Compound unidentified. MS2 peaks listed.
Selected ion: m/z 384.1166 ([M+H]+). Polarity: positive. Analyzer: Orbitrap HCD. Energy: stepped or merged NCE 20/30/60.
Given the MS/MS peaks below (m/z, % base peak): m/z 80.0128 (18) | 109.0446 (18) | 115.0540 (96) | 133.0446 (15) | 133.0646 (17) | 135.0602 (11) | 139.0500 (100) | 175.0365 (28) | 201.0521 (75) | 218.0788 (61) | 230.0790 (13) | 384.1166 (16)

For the [M+H]+ case the neutral comes to 384.1166 - 1.0073 = 383.1093 Da.
73 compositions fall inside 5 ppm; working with C17H16F3N3O4 (+0.1 ppm; RDBE 10).
With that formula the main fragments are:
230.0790 C11H11F3NO+, loss of C6H6N2O3
218.0788 C10H11F3NO+, loss of C7H6N2O3
201.0521 C10H8F3O+, loss of C7H9N3O3
175.0365 C8H6F3O+, loss of C9H11N3O3
139.0500 C6H7N2O2+, loss of C11H10F3NO2
133.0646 C9H9O+, loss of C8H8F3N3O3
115.0540 C9H7+, loss of C8H10F3N3O4
80.0128 C4H2NO+, loss of C13H15F3N2O3
Taken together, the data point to COC(=O)c1cnn(CC(=O)NC2(c3ccc(OC(F)(F)F)cc3)CC2)c1 (C17H16F3N3O4).
